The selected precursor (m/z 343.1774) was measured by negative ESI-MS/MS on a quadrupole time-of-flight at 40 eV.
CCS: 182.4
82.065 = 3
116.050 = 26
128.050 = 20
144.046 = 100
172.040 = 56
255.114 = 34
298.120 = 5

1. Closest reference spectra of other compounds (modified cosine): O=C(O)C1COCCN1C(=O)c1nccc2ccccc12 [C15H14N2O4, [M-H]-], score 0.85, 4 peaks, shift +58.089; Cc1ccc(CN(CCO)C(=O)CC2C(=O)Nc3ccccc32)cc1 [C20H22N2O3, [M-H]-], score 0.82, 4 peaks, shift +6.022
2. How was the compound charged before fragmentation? [M-H]-
3. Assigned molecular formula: C18H24N4O3
4. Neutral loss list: C2H7N (dimethylamine or ethylamine) to 298.120
5. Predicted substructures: amide; lactam; urea; benzene ring; piperidine
6. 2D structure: CN(C)C(=O)NC1CCCN(C(=O)CC2C(=O)Nc3ccccc32)C1
